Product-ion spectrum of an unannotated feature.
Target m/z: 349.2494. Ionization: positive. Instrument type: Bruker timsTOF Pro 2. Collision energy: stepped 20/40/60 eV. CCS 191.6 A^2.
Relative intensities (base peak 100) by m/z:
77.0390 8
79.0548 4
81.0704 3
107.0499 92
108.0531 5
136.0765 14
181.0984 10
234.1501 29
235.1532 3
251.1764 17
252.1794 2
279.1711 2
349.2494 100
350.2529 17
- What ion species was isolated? [M+H]+
- Calculate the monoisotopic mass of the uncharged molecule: 348.2413
- Formula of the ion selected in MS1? C20H33N2O3+
- Fragment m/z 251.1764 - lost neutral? C6H10O
- Are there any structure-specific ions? 77.0390 = phenyl
- Formula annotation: C20H32N2O3
- Structure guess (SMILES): C1CC(O)CCC1N(CC(=O)NC(C)(C)CC)Cc1cccc(O)c1
